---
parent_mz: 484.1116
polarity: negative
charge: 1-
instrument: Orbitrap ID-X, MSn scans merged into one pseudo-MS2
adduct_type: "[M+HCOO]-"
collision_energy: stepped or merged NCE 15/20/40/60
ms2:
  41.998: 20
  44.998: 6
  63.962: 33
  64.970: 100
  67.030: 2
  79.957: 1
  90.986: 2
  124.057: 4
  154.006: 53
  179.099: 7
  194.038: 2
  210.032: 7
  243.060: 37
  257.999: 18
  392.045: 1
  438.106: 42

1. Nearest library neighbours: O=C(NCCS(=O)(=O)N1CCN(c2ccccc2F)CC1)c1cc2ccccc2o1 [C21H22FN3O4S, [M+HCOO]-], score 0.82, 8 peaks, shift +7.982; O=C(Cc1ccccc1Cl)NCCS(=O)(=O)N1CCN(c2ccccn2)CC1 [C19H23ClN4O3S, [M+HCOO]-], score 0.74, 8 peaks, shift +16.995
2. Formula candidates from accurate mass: C20H23ClFN3O3S (+0.3 ppm), C16H26Cl2F3NO5 (-1.4 ppm), C21H13N9O3 (-1.7 ppm), C18H14FN9O4 (-4.3 ppm); 127 CHNOPSFCl formulas within 5 ppm
3. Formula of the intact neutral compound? C20H23ClFN3O3S
4. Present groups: amide; aniline nitrogen; sulfonamide; benzene ring; piperazine; aryl fluoride; aryl chloride
5. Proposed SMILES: O=C(NCCCS(=O)(=O)N1CCN(c2ccc(F)cc2)CC1)c1ccc(Cl)cc1
